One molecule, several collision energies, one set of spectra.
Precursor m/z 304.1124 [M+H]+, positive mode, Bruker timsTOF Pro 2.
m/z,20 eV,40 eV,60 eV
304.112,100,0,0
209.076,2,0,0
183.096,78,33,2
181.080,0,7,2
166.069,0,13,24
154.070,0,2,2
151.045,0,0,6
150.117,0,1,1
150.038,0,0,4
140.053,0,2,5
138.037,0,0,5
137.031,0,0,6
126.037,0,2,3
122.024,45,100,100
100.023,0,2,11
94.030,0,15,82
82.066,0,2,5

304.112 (C15H18N3O2S+) is most intense at low collision energy but is overtaken by 122.024 (C6H4NO2+) at high collision energy.
1. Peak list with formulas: 183.096 C9H15N2S+; 166.069 C9H12NS+; 122.024 C6H4NO2+; 100.023 C4H6NS+; 94.030 C5H4NO+
2. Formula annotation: C15H17N3O2S
3. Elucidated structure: Cc1csc(C2CCN(C(=O)c3ccc(O)nc3)CC2)n1
